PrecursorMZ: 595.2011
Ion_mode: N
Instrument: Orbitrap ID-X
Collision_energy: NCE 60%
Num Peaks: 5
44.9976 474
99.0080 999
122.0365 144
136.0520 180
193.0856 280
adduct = [M+HCOO]-
neutral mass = 550.2050
candidate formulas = C22H39N4O6PS2 (-3.6 ppm), C27H34O12 (-3.9 ppm), C27H36ClFN4OS2 (+4.7 ppm); 258 CHNOPSFCl formulas within 5 ppm
formula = C27H34O12
precursor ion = C28H35O14-
fragments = 193.0856 C11H13O3-; 136.0520 C8H8O2-; 122.0365 C7H6O2-; 99.0080 C4H3O3-; 44.9976 CHO2-
class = Lignans, neolignans and related compounds > Lignan glycosides
smiles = COc1ccc(CC2COC(=O)C2(O)Cc2ccc(OC3OC(CO)C(O)C(O)C3O)c(OC)c2)cc1OC
name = Tracheloside
reported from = Trachelospermum asiaticum, Carthamus tinctorius, among others
